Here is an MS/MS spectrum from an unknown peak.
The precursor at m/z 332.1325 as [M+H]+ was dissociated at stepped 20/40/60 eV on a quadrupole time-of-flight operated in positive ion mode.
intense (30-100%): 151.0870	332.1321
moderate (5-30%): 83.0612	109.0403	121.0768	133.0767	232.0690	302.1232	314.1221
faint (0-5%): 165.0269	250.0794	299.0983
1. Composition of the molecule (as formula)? C16H15F2N5O
2. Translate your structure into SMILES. N(c1ncnc2cc(F)c(F)cc12)C1CCOC1c1nccn1C
3. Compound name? 6,7-difluoro-N-[(2S,3S)-2-(1-methyl-1H-imidazol-2-yl)oxolan-3-yl]quinazolin-4-amine
